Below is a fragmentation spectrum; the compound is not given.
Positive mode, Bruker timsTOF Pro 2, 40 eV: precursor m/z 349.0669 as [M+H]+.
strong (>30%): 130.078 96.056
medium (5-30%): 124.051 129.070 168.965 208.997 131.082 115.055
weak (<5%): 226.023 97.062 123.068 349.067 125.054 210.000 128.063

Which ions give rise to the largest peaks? 130.078 C10H10+, 124.051 C5H6N3O+, 96.056 C4H6N3+. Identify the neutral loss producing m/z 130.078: C5H8BrN4O. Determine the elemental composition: C15H17BrN4O. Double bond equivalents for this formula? 9. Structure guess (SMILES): n1[nH]c(CC(=O)N2CC(Cc3ccc(Br)cc3)C2)nc1C.
